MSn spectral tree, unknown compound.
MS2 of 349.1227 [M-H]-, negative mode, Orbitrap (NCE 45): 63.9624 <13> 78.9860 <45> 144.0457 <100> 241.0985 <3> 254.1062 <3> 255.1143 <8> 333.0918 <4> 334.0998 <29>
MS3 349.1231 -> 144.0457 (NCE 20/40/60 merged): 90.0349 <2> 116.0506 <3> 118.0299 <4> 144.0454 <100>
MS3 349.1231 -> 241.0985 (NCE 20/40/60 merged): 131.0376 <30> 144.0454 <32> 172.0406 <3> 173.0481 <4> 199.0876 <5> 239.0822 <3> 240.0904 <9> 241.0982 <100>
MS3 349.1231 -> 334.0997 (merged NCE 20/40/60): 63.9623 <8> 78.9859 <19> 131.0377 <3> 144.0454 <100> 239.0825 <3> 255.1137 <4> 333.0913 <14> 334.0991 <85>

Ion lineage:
C17H21N2O4S- -(C8H15NO3S)-> C9H6NO-
C17H21N2O4S- -(C3H8O2S)-> C14H13N2O2-
C17H21N2O4S- -(CH3)-> C16H18N2O4S-
State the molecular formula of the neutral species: C17H22N2O4S
Predicted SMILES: COc1ccc2[nH]cc(CC(=O)N3CCC(CS(C)(=O)=O)C3)c2c1
